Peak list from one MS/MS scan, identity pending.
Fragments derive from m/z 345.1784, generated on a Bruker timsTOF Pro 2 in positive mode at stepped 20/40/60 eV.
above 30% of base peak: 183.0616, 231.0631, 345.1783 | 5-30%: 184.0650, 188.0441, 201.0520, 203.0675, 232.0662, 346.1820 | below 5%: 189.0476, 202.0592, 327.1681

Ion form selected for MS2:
[M+H]+
State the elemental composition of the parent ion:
C20H23F2N2O+
Main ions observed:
327.1681 C20H21F2N2+; 231.0631 C14H9F2O+; 203.0675 C13H9F2+; 202.0592 C13H8F2+; 201.0520 C13H7F2+; 188.0441 C12H6F2+
What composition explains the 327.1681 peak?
C20H21F2N2+
Based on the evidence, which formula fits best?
C20H22F2N2O
Rings/DBs:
10
Please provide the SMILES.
CNCC1CCN(C(=O)c2ccc(-c3ccc(F)cc3C)c(F)c2)C1
